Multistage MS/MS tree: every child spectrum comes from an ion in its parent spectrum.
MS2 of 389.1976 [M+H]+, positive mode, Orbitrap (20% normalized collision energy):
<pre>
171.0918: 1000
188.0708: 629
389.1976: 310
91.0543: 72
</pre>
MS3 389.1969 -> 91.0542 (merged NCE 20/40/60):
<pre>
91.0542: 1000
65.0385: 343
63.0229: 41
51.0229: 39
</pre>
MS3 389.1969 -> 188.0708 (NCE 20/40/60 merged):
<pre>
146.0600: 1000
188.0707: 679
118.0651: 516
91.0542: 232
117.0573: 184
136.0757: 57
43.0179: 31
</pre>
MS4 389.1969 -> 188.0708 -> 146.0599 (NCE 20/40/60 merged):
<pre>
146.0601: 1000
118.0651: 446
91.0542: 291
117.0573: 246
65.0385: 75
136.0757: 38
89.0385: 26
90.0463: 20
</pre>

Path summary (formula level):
C23H25N4O2+ -(C16H18N4O2)-> C7H7+
C23H25N4O2+ -(C12H15N3)-> C11H10NO2+ -(C2H2O)-> C9H8NO+
Based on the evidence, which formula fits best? C23H24N4O2
Predicted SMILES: CC(=O)N1CCc2cc(C(=O)N(C)Cc3nccn3Cc3ccccc3)ccc21
